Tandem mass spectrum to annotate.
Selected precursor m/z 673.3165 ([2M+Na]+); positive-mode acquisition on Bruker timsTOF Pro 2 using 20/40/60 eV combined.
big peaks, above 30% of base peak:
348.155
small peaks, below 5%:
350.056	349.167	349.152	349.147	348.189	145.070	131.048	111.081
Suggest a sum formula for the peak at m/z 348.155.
C16H19N7NaO+
Suggest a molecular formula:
C16H19N7O
Unsaturation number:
11
What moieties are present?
lactam, nitrile, pyrazole
Q: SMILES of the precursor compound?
Cc1c(C2C(CNc3nccnc3C#N)CC(=O)N2C)cnn1C
